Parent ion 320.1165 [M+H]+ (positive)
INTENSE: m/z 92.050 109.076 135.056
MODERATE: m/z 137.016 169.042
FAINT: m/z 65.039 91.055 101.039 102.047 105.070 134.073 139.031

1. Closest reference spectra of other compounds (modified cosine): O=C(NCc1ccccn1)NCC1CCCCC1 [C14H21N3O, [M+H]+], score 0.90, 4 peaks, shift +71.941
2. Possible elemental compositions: C11H15F2N5O4 (0.0 ppm), C16H18ClN3O2 (+1.5 ppm), C15H18N3O3P (+2.0 ppm), C14H23ClNO3P (-3.7 ppm), C11H16ClF2N7 (-9.9 ppm); 56 CHNOPSFCl formulas within 10 ppm
3. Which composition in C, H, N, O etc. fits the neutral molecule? C16H18ClN3O2
4. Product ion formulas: 135.056 C7H7N2O+; 109.076 C6H9N2+; 92.050 C6H6N+
5. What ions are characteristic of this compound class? 91.055 = benzyl/tropylium
6. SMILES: c1cc(C(COC)NC(=O)NCc2ccccn2)ccc1Cl
7. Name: 1-[1-(4-chlorophenyl)-2-methoxyethyl]-3-[(pyridin-2-yl)methyl]urea
8. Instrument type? Bruker timsTOF Pro 2
9. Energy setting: 20/40/60 eV combined
10. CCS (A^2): 177.6
